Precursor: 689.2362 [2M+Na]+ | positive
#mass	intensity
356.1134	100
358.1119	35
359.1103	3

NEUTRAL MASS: 333.1244
FORMULA: C17H20ClN3O2
FRAGMENTS: 356.1134 C17H20ClN3NaO2+
INSTRUMENT: Bruker timsTOF Pro 2
COLLISION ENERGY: 20 eV
CCS: 256.5
